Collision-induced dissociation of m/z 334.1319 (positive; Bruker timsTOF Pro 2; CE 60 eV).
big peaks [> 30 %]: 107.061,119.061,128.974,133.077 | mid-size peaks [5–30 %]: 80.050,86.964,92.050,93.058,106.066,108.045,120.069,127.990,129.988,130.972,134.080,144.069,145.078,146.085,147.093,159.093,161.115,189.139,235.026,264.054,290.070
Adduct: [M+H]+
Formula: C17H20ClN3O2
Precursor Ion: C17H21ClN3O2+
Fragments: 189.139 C12H17N2+; 133.077 C8H9N2+; 128.974 C5H2ClO2+; 127.990 C5H3ClNO+; 119.061 C7H7N2+; 107.061 C6H7N2+; 92.050 C6H6N+; 80.050 C5H6N+
Groups: amide, pyridine, piperidine, furan, aryl chloride
Smiles: CC1CCN(c2ccc(CNC(=O)c3ccoc3Cl)cn2)CC1
